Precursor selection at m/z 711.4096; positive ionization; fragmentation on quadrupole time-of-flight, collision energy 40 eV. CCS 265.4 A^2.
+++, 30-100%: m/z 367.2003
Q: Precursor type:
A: [2M+Na]+
Q: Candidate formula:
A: C20H28N2O3
Q: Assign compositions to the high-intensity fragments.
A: 367.2003 C20H28N2NaO3+
